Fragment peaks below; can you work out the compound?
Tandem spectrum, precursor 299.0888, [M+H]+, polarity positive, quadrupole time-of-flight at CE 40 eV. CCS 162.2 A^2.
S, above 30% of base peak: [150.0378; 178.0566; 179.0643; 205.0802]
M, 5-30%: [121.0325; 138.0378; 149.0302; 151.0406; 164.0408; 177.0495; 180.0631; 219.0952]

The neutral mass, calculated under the [M+H]+ assumption, is 299.0888 - 1.0073 = 298.0815 Da.
formula_candidates=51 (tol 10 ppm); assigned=C13H18N2O2S2; error=+1.9 ppm; rdbe=6
What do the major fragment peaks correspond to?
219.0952 C12H15N2S+, loss of CH4O2S
205.0802 C11H13N2S+, loss of C2H6O2S
179.0643 C9H11N2S+, loss of C4H8O2S
178.0566 C9H10N2S+, loss of C4H9O2S
164.0408 C8H8N2S+, loss of C5H11O2S
150.0378 C8H8NS+, loss of C5H11NO2S
149.0302 C8H7NS+, loss of C5H12NO2S
Matched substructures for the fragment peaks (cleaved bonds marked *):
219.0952 *CC(C)N(C)c1nc2cccc(C)c2s1
205.0802 *C(C)N(C)c1nc2cccc(C)c2s1
179.0643 *N(C)c1nc2cccc(C)c2s1
178.0566 *N(C)c1nc2cccc(C)c2s1
Taken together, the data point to Cc1cccc2nc(N(C)C(C)CS(C)(=O)=O)sc12 (C13H18N2O2S2).
